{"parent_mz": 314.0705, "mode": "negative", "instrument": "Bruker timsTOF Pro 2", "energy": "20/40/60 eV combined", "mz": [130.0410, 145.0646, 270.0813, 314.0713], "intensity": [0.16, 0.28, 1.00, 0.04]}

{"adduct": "[M-H]-", "neutral_mass": "315.0775", "candidate_formulas": "C16H14ClN3O2 (+1.0 ppm), C14H19ClNO3P (-4.2 ppm), C9H19ClFN5S2 (+7.4 ppm), C9H19ClN3O5P (+8.5 ppm); 56 CHNOPSFCl formulas within 10 ppm", "formula": "C16H14ClN3O2", "fragments": "270.0813 C15H13ClN3-, 130.0410 C7H4N3-", "neutral_losses": "CO2 (carbon dioxide) to 270.0813", "groups": "carboxylic acid; benzene ring; pyridine; pyrazole; aryl chloride", "smiles": "Cc1cc(C(=O)O)c2c(C)nn(Cc3ccccc3Cl)c2n1"}
